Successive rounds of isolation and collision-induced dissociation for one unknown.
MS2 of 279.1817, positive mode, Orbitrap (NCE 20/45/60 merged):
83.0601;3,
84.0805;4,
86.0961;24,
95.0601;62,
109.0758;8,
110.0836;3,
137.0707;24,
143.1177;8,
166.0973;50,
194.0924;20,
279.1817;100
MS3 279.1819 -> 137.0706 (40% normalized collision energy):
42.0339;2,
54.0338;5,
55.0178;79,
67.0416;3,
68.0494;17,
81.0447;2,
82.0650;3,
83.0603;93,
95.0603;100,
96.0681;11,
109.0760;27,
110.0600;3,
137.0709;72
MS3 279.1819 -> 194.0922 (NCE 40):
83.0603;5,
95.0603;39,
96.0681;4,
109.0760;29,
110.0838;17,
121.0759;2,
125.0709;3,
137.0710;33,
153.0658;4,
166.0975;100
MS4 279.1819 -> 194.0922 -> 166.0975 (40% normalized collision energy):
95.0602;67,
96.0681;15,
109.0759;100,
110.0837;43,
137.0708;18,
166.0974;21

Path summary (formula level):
C14H23N4O2+ -(C7H14N2O)-> C7H9N2O+
C14H23N4O2+ -(C5H11N)-> C9H12N3O2+ -(CO)-> C8H12N3O+
Selected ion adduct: [M+H]+
MolecularFormula: C14H22N4O2
What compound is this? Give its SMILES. Cn1cncc1CCC(=O)NCC(=O)N1CCCCC1
